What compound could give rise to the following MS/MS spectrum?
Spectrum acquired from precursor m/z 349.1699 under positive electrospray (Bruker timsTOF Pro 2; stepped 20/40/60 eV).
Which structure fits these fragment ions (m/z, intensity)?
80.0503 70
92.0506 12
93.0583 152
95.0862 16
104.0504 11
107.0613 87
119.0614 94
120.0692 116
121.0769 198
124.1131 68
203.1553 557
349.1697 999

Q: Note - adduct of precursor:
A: [M+H]+
Q: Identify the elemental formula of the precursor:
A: C17H25N4O2S+
Q: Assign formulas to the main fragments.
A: 203.1553 C13H19N2+, 121.0769 C7H9N2+, 120.0692 C7H8N2+, 119.0614 C7H7N2+, 93.0583 C6H7N+
Q: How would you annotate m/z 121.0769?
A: C7H9N2+
Q: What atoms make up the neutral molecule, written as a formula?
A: C17H24N4O2S
Q: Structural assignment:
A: Cn1cc(S(=O)(=O)N(Cc2ccncc2)CC2CCCCC2)cn1
Q: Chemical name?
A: N-(cyclohexylmethyl)-1-methyl-N-[(pyridin-4-yl)methyl]-1H-pyrazole-4-sulfonamide
